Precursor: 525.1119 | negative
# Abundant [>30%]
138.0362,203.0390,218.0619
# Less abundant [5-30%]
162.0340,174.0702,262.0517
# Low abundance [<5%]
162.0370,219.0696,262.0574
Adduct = [2M-H]-
Formula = C13H10FNO4
Fragments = 262.0517 C13H9FNO4-, 218.0619 C12H9FNO2-, 138.0362 C7H5FNO-
Rdbe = 9
Groups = carboxylic acid; amide; benzene ring; furan; aryl fluoride
Smiles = O=C(NCc1ccc(C(=O)O)o1)c1ccc(F)cc1
Instrument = Bruker timsTOF Pro 2
Collision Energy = 40 eV
Ccs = 217.5
